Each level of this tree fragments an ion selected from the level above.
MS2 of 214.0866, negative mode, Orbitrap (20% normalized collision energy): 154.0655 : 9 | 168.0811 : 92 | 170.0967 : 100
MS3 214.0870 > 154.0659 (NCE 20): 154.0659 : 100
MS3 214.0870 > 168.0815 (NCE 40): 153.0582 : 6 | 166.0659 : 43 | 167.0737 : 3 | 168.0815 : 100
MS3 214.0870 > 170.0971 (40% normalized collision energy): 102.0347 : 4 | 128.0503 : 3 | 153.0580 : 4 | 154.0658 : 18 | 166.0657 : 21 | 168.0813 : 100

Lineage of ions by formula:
C13H12NO2- -(C2H4O2)-> C11H8N-
C13H12NO2- -(CH2O2)-> C12H10N-
C13H12NO2- -(CO2)-> C12H12N-
Which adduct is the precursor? [M-H]-. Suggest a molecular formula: C13H13NO2. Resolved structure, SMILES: CC1(C)CC1(C(=O)O)c1cccc(C#N)c1.
